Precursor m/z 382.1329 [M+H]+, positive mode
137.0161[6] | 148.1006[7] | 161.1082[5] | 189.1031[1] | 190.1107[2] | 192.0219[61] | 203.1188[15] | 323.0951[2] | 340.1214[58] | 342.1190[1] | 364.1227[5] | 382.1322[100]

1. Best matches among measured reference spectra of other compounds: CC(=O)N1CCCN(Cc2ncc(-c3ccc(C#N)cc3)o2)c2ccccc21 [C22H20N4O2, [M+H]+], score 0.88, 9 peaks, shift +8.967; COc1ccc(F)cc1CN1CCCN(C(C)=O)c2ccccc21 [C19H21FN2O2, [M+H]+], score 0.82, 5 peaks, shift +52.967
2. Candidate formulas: C21H20ClN3O2 (+3.2 ppm), C20H20N3O3P (+3.7 ppm), C17H26Cl2FNO3 (-4.6 ppm), C12H24N5O5PS (+5.4 ppm), C16H29ClNO3PS (-10.0 ppm); 118 CHNOPSFCl formulas within 10 ppm
3. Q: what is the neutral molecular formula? C21H20ClN3O2
4. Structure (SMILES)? CC(=O)N1CCCN(Cc2ncc(-c3ccccc3Cl)o2)c2ccccc21
5. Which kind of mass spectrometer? Bruker timsTOF Pro 2
6. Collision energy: 20 eV
7. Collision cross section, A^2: 188.3
